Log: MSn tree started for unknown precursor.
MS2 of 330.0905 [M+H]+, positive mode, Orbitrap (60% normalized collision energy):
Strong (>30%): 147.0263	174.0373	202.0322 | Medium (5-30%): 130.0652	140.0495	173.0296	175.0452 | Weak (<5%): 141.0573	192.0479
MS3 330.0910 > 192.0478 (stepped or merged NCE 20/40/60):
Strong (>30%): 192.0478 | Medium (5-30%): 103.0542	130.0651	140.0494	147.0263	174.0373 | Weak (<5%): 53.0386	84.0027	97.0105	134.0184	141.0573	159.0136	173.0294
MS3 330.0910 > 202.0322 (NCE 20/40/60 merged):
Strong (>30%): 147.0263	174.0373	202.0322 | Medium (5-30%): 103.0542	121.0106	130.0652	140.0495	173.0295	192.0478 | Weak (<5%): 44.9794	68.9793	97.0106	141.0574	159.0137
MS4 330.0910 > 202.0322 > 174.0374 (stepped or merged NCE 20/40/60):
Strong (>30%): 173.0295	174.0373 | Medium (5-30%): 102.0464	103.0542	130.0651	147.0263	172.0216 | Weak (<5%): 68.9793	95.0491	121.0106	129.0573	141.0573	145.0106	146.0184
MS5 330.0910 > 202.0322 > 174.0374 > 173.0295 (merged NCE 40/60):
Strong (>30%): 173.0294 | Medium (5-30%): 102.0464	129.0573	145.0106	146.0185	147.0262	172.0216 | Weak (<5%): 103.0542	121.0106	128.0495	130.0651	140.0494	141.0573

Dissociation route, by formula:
C16H16N3O3S+ -(C5H8N2O2)-> C11H8NOS+ -(CO)-> C10H8NS+ -(H)-> C10H7NS+
Formula	C16H15N3O3S
Smiles	Cc1nc(-c2cccs2)ccc1C(=O)NC1CCC(=O)NC1=O
